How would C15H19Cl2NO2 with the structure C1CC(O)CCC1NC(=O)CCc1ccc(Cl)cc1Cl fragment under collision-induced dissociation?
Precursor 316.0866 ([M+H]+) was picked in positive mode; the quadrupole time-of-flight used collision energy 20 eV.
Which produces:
81.0700 136 C6H9+
98.0966 187 C6H12N+
158.9773 24 C7H5Cl2+
172.9924 76 C8H7Cl2+
200.9877 23 C9H7Cl2O+
218.0142 999 C9H10Cl2NO+
298.0762 91 C15H18Cl2NO+
316.0871 966 C15H20Cl2NO2+
CCS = 173.6
